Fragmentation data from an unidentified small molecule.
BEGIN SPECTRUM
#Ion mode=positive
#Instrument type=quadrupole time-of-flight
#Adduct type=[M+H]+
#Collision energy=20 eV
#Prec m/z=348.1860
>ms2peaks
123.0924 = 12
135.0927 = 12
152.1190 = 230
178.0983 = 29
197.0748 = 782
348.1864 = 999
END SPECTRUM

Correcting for [M+H]+, the parent compound comes out at 348.1860 - 1.0073 = 347.1787 Da.
Accurate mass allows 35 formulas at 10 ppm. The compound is C17H25N5OS (+2.1 ppm, 8 rings plus double bonds).
Explained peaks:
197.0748 C9H13N2OS+, loss of C8H13N3
152.1190 C8H14N3+, loss of C9H12N2OS
Cleavage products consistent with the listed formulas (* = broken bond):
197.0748 *C(=O)Nc1sc(C)nc1CC(C)C
152.1190 *N1CCC(c2cnn(C)c2)C1
With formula C17H25N5OS, the structure that explains the spectrum is Cc1nc(CC(C)C)c(NC(=O)N2CCC(c3cnn(C)c3)C2)s1.
